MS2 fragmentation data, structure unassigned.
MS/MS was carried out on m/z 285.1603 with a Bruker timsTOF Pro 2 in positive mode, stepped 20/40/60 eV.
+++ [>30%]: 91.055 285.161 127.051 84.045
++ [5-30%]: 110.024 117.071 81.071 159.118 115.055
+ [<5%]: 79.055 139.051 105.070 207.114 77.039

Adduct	[M+H]+
Precursor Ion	C17H21N2O2+
Diagnostic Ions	91.055 = benzyl/tropylium
Formula	C17H20N2O2
Rdbe	9
Smiles	c1nc(C(=O)NCC2CCCC2c2ccccc2)oc1C
Name	5-methyl-N-[(2-phenylcyclopentyl)methyl]-1,3-oxazole-2-carboxamide
